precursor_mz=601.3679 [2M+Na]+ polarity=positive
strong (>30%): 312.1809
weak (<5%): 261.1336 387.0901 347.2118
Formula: C15H23N5O
Instrument: Bruker timsTOF Pro 2
Collision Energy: 20 eV
Ccs: 233.9
